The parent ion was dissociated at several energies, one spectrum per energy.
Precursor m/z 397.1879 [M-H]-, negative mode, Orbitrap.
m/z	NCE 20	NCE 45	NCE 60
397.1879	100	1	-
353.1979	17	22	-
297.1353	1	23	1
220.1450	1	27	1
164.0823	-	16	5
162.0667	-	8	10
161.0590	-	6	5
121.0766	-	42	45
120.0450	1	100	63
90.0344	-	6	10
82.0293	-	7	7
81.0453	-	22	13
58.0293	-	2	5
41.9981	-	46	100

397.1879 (C21H25N4O4-) rules the low-energy spectrum, and 41.9981 (CNO-) rules the high-energy one.
- Major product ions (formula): 353.1979 C20H25N4O2-; 297.1353 C16H17N4O2-; 220.1450 C12H18N3O-; 164.0823 C8H10N3O-; 162.0667 C8H8N3O-; 121.0766 C7H9N2-; 120.0450 C7H6NO-; 81.0453 C4H5N2-
- Elemental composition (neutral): C21H26N4O4
- Deduced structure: Cn1cc(C2C(CNC(=O)c3cccc(C(=O)O)c3)CC(=O)N2C(C)(C)C)cn1
